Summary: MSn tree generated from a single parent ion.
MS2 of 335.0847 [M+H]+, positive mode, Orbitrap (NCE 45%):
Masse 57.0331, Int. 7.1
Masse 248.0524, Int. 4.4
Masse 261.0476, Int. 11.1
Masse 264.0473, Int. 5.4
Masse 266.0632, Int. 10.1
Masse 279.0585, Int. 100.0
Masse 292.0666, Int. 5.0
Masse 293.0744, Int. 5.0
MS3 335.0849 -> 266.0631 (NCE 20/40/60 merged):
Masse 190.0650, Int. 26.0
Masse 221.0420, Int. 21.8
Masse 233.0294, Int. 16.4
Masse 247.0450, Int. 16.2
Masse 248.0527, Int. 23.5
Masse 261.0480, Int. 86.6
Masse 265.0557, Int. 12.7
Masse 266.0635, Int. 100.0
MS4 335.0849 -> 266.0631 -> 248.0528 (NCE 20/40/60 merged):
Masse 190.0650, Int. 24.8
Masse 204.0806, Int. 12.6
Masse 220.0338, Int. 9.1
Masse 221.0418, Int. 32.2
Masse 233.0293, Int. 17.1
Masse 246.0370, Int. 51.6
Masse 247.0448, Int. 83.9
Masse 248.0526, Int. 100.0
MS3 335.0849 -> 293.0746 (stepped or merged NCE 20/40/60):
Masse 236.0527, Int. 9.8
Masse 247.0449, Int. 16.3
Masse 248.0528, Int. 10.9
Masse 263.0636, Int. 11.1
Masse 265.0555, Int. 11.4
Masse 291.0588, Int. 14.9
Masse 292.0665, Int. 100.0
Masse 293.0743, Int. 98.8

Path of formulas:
C19H15N2O2S+ -(C3H3NO)-> C16H12NOS+ -(H2O)-> C16H10NS+
C19H15N2O2S+ -(C2H2O)-> C17H13N2OS+
{"formula": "C19H14N2O2S", "smiles": "CC(=O)COc1nc(-c2ccccc2)cc(-c2cccs2)c1C#N", "name": "2-(2-oxopropoxy)-6-phenyl-4-(2-thienyl)nicotinonitrile"}
